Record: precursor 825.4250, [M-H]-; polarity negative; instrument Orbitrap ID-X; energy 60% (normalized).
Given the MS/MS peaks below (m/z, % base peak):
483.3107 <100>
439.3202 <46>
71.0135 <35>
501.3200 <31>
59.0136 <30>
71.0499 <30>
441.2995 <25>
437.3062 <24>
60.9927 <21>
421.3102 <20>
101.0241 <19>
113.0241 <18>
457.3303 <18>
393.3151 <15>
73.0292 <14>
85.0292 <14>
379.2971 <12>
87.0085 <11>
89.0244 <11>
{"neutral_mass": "826.4351", "precursor_ion": "C42H65O16-", "fragments": "501.3200 C30H45O6-, 483.3107 C30H43O5-, 439.3202 C29H43O3-, 71.0135 C3H3O2-, 59.0136 C2H3O2-", "diagnostic_ions": "113.0241 = hexuronic-acid or hexose ring fragment, 59.0136 = acetate or sugar cross-ring ion", "formula": "C42H66O16", "rdbe": "10", "class": "Prenol lipids / Terpene glycosides", "groups": "carboxylic acid, ester, alcohol, glycoside", "smiles": "CC1CCC2(C(=O)OC3OC(COC4OC(CO)C(O)C(O)C4O)C(O)C(O)C3O)CCC3(C)C(=CCC4C5(C)CCC(O)C(C)(C(=O)O)C5CCC43C)C2C1(C)O"}
